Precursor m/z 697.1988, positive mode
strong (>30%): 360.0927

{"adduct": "[2M+Na]+", "formula": "C16H14F3N3O2", "precursor_ion": "C32H28F6N6NaO4+", "instrument": "Bruker timsTOF Pro 2", "collision_energy": "20 eV", "ccs": "237.6"}
